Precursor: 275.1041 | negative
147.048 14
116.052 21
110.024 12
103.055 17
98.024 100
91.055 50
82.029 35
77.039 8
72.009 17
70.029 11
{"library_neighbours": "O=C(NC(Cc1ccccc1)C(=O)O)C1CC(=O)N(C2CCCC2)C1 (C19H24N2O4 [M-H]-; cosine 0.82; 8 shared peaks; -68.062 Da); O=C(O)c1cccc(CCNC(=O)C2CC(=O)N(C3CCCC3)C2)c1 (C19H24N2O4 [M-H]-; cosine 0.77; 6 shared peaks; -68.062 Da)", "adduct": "[M-H]-", "neutral_mass": "276.1110", "formula": "C14H16N2O4", "fragments": "116.052 C8H6N-, 110.024 C5H4NO2-, 103.055 C8H7-, 98.024 C4H4NO2-, 91.055 C7H7-, 82.029 C4H4NO-, 72.009 C2H2NO2-, 70.029 C3H4NO-", "smiles": "O=C1CC(C(=O)NC(Cc2ccccc2)C(=O)O)CN1", "instrument": "Bruker timsTOF Pro 2", "collision_energy": "60 eV", "ccs": "166.3"}
